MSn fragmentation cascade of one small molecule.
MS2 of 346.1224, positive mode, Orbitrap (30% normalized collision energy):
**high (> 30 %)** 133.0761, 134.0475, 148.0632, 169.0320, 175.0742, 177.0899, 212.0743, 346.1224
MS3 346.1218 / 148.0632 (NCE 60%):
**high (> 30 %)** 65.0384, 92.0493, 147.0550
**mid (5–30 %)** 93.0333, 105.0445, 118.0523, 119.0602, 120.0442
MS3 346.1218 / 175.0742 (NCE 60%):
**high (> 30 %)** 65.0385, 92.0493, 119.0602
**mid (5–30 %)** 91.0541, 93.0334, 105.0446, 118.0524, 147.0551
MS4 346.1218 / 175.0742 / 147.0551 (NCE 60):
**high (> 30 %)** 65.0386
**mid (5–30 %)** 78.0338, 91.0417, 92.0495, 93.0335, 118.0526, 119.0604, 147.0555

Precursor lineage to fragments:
C17H20N3O3S+, minus C9H12NO2S gives C8H8N2O+
C17H20N3O3S+, minus C8H11O2S gives C9H9N3O+, minus CH2N gives C8H7N2O+
1. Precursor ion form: [M+H]+
2. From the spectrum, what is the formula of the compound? C17H19N3O3S
3. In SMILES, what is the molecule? Cc1ccc(S(=O)(=O)NCCn2cc(-c3ccco3)cn2)cc1C
